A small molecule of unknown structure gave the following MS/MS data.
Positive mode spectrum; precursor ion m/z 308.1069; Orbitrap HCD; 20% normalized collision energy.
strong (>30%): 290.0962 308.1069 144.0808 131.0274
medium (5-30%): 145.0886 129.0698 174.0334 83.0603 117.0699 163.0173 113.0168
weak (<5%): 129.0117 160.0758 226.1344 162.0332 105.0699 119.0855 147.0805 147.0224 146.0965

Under [M+H]+, neutral M equals 308.1069 - 1.0073 = 307.0996 Da.
Considering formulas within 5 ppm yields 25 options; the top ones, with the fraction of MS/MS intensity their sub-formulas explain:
C14H14F5NO +0.2 ppm, 75%
C12H11F2N7O +1.0 ppm, 83%
C14H17N3O3S +1.8 ppm, 100%
Peak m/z 129.0117 is consistent with C4H5N2OS+, a subformula of C14H17N3O3S but not of C12H11F2N7O.
Of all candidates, C14H17N3O3S explains the product ions best (+1.8 ppm, RDBE 8).
Identify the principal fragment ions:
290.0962 C14H16N3O2S+, loss of water (H2O)
174.0334 C5H8N3O2S+, loss of C9H10O
145.0886 C10H11N+, loss of C4H7N2O3S
144.0808 C10H10N+, loss of C4H8N2O3S
129.0698 C10H9+, loss of C4H9N3O3S
For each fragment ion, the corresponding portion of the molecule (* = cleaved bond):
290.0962 *Cc1ccccc1CC(*)CNS(=O)(=O)c1cn(C)cn1
174.0334 *CNS(=O)(=O)c1cn(C)cn1
Note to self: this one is Cn1cnc(S(=O)(=O)NCC2Cc3ccccc3CO2)c1, C14H17N3O3S.
